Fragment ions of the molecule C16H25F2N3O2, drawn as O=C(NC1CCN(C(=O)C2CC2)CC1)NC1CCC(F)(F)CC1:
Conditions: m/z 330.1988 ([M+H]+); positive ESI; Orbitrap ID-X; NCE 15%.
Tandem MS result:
# strong
169.1337
# medium
136.0933; 152.1070; 195.1129; 330.1988
